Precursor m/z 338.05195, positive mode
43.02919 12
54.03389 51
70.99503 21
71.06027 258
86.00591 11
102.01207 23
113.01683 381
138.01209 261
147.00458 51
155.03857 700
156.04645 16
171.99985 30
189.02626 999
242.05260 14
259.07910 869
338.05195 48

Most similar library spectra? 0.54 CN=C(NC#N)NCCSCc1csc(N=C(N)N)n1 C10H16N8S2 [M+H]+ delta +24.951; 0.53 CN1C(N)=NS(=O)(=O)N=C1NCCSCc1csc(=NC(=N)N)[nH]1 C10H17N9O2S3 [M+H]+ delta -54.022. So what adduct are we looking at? [M+H]+. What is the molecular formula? C8H15N7O2S3. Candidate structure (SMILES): c1(CSCCC(N)=NS(N)(=O)=O)csc(N=C(N)N)n1. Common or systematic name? famotidine. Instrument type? Orbitrap ID-X. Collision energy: merged NCE 15/20/60.
